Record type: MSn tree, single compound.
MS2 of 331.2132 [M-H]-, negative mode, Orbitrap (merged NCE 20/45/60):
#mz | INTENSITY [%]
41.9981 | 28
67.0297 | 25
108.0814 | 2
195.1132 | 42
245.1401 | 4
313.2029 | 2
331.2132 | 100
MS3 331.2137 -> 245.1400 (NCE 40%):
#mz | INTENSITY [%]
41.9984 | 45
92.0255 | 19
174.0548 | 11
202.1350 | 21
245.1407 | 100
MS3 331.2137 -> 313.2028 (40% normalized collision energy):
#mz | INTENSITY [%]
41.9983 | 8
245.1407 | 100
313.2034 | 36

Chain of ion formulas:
C18H27N4O2- -(C5H10O)-> C13H17N4O-
C18H27N4O2- -(H2O)-> C18H25N4O-
Q: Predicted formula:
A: C18H28N4O2
Q: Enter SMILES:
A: CC1(C)CCC(NC(=O)c2ccnn2C2CCCC2)(C(N)=O)CC1
